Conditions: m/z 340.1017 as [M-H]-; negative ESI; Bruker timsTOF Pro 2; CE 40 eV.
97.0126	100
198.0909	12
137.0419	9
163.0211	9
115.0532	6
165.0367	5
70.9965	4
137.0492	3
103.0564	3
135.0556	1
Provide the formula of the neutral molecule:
C19H19NO3S
Which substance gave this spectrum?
2-[2-(3-methylthiophen-2-yl)cyclopropanecarbonyl]-1,2,3,4-tetrahydroisoquinoline-3-carboxylic acid
Output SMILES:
Cc1ccsc1C1CC1C(=O)N1Cc2ccccc2CC1C(=O)O
